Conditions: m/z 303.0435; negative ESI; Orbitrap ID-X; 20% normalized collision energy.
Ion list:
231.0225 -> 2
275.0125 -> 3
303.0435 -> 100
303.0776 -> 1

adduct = [M-H]-
formula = C14H12N2O4S
fragments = 275.0125 C12H7N2O4S-
smiles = CCOC(=O)c1sc(NC(=O)c2ccco2)c(C#N)c1C
name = ethyl 4-cyano-5-(2-furoylamino)-3-methylthiophene-2-carboxylate
